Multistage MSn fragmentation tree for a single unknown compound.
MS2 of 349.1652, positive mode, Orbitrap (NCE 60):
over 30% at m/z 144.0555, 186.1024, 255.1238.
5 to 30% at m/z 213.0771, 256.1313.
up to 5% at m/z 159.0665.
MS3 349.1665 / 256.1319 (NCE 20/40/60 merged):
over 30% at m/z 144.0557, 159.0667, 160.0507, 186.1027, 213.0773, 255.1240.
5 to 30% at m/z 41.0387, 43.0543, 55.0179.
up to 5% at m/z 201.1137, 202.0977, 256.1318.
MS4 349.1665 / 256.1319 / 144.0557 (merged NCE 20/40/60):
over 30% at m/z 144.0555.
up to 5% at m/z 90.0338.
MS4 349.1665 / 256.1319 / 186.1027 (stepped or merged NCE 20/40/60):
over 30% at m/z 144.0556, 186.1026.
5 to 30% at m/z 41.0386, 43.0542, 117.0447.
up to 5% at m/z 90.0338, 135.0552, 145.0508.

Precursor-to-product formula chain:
C20H21N4O2+, minus C6H5O gives C14H16N4O+
{"adduct": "[M+H]+", "formula": "C20H20N4O2", "name": "6-[5-(1-PHENOXYETHYL)-1,2,4-OXADIAZOL-3-YL]-1-PROPYL-1H-1,3-BENZODIAZOLE", "smiles": "CCCn1cnc2ccc(-c3noc(C(C)Oc4ccccc4)n3)cc21"}
